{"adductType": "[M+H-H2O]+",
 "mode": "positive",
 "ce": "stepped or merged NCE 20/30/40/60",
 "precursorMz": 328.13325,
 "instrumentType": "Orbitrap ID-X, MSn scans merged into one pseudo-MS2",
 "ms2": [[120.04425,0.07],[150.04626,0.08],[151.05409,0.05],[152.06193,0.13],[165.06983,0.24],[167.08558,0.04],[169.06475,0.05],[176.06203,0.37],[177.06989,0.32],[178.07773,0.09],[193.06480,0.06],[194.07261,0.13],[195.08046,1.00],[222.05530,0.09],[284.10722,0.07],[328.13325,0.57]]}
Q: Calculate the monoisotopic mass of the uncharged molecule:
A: 345.1365
Q: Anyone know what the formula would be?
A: C22H19NO3
Q: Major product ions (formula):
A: 222.05530 C14H8NO2+, 165.06983 C13H9+, 152.06193 C12H8+
Q: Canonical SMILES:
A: CCOc1ccccc1NC(=O)c1ccccc1C(=O)c1ccccc1
